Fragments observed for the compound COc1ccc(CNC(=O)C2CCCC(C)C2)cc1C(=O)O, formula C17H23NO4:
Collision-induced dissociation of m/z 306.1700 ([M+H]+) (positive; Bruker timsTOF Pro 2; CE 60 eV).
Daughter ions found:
mz = [77.0401, 97.1023, 105.0345, 133.0292, 165.0556];
i = [61, 2, 63, 100, 10];
ann = ["C6H5+", "C7H13+", "C7H5O+", "C8H5O2+", "C9H9O3+"]
CCS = 179.2
